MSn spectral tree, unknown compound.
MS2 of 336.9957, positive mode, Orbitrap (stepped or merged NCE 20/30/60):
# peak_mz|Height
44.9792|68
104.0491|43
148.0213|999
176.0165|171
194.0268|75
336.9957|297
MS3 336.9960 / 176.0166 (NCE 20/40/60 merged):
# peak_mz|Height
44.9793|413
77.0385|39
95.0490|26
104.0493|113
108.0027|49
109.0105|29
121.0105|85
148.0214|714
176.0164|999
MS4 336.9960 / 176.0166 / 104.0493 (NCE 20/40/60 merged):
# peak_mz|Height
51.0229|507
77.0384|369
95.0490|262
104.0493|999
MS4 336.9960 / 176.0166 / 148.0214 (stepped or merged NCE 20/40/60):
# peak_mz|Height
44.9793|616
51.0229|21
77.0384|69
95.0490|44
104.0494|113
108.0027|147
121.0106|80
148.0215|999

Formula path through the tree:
C15H11Cl2N2OS+, minus C6H5Cl2N gives C9H6NOS+, minus CO gives C8H6NS+
Adduct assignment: [M+H]+. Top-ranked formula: C15H10Cl2N2OS. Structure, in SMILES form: O=C(Cc1nc2ccccc2s1)Nc1c(Cl)cccc1Cl.
